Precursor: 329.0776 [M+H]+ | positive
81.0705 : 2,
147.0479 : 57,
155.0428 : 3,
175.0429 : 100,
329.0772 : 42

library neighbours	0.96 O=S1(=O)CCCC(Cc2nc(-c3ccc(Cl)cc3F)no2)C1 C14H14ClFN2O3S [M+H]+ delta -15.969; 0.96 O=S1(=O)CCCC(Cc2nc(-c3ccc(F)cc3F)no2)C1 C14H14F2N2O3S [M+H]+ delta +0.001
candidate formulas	C19H11F3O2 (-2.4 ppm), C14H14F2N2O3S (+3.1 ppm), C11H18FO8P (-6.1 ppm), C7H14F5N4O3P (-6.2 ppm); 92 CHNOPSFCl formulas within 10 ppm
formula	C14H14F2N2O3S
precursor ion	C14H15F2N2O3S+
fragments	147.0479 C6H11O2S+
smiles	O=S1(=O)CCCC(Cc2nc(-c3ccc(F)c(F)c3)no2)C1
name	3-{[3-(3,4-difluorophenyl)-1,2,4-oxadiazol-5-yl]methyl}-1lambda6-thiane-1,1-dione
instrument	Bruker timsTOF Pro 2
collision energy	20 eV
ccs	168.8
